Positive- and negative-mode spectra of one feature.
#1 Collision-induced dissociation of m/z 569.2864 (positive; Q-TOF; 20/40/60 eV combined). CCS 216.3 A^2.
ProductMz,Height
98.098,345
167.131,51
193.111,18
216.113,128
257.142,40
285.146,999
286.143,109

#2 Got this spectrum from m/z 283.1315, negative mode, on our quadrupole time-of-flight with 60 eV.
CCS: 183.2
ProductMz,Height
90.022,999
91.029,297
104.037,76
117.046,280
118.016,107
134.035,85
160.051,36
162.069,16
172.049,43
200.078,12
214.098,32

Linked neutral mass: 284.1396 from 569.2864 as [2M+H]+; 284.1388 from 283.1315 as [M-H]-
FORMULA: C14H16N6O
FRAGMENTS: from the [2M+H]+ precursor, 285.146 C14H17N6O+; 216.113 C12H14N3O+; 98.098 C6H12N+
SMILES: N#Cc1c[nH]c(C(=O)N2CCC(Cn3ccnn3)CC2)c1
NAME: 5-{4-[(1H-1,2,3-triazol-1-yl)methyl]piperidine-1-carbonyl}-1H-pyrrole-3-carbonitrile
